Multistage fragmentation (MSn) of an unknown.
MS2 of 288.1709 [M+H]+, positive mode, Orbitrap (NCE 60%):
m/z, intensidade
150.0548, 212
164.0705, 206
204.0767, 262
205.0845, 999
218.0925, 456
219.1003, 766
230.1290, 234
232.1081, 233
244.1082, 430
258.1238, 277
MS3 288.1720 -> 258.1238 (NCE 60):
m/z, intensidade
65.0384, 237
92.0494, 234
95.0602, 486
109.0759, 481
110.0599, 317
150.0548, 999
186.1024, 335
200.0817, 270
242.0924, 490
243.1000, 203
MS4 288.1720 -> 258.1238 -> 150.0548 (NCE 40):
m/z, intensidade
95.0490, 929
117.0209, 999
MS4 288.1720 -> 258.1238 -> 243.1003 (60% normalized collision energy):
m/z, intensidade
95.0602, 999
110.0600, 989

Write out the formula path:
C16H22N3O2+ -(C2H6)-> C14H16N3O2+ -(CH3)-> C13H13N3O2+
Formula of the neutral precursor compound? C16H21N3O2
Which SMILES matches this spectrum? COc1ccc(-c2nnc3n2CCCCCC3)c(OC)c1
